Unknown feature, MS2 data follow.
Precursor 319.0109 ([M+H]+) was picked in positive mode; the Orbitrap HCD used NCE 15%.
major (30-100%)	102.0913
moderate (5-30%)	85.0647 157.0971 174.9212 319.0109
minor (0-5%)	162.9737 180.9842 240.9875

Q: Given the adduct [M+H]+, what is the neutral mass? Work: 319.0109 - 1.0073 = 318.0036 Da.
Elemental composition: C11H15BrN2O2S, -0.4 ppm, RDBE 5.
Fragment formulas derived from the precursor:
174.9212 C5H4BrS+, loss of C6H12N2O2
157.0971 C7H13N2O2+, loss of C4H3BrS
102.0913 C5H12NO+, loss of C6H4BrNOS
85.0647 C5H9O+, loss of C6H7BrN2OS
Observed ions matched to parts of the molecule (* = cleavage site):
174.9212 *Cc1ccc(Br)s1
157.0971 *CNC(=O)NCC1CCCO1
102.0913 *NCC1CCCO1
85.0647 *CC1CCCO1
Candidate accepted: O=C(NCc1ccc(Br)s1)NCC1CCCO1, C11H15BrN2O2S.
